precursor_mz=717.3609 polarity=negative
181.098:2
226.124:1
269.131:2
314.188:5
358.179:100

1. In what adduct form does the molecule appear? [2M-H]-
2. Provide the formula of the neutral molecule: C19H25N3O4
3. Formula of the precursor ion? C38H49N6O8-
4. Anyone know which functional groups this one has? carboxylic acid, amide, urea, benzene ring, piperidine
5. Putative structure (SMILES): CN(C)C(=O)N1CCC(C(=O)N2CCc3cccc(C(=O)O)c3C2)CC1
6. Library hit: 2-[1-(dimethylcarbamoyl)piperidine-4-carbonyl]-1,2,3,4-tetrahydroisoquinoline-8-carboxylic acid
7. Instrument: Bruker timsTOF Pro 2
8. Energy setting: 20/40/60 eV combined
9. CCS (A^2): 262.2
